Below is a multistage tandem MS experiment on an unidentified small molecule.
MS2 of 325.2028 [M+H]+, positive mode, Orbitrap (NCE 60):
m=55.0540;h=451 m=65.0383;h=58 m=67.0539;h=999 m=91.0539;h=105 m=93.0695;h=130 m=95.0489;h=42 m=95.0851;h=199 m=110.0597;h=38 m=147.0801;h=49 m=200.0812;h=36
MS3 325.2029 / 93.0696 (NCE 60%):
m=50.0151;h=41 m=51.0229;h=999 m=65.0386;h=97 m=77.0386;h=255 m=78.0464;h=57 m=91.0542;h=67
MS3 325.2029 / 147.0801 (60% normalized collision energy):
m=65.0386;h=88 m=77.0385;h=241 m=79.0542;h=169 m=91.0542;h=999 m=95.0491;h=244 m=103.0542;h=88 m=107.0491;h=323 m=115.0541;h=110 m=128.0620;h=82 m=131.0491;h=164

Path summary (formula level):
C19H25N4O+, minus C12H16N4O gives C7H9+
Question: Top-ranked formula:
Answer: C19H24N4O
Question: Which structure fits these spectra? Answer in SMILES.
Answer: Cc1cn(-c2ccccc2)nc1NC(=O)N(C)C(C1CC1)C1CC1
